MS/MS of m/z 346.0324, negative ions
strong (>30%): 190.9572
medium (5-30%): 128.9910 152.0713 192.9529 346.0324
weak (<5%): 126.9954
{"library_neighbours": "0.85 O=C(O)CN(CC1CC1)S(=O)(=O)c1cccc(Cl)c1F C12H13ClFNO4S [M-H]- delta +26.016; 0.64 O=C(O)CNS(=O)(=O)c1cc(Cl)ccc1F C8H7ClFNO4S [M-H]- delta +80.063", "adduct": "[M-H]-", "formula": "C14H15ClFNO4S", "fragments": "152.0713 C8H10NO2-; 128.9910 C6H3ClF-", "groups": "carboxylic acid, sulfonamide, benzene ring, pyrrolidine, aryl fluoride, aryl chloride", "smiles": "O=C(O)C1C2CCCC2CN1S(=O)(=O)c1cccc(Cl)c1F", "instrument": "Orbitrap ID-X", "collision_energy": "NCE 20%"}
